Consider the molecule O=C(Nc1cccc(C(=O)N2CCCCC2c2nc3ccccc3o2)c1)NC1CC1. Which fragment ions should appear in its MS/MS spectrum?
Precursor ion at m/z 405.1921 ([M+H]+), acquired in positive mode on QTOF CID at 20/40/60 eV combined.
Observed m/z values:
Large (>30%): 146.0243 [C8H4NO2+] / 203.0823 [C11H11N2O2+] / 405.1934 [C23H25N4O3+]. Medium (5-30%): 118.0294 [C7H4NO+] / 90.0344 [C6H4N+] / 92.0499 [C6H6N+] / 120.0448 [C7H6NO+] / 322.1558 [C19H20N3O2+] / 286.1560 [C16H20N3O2+].
Collision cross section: 198.2
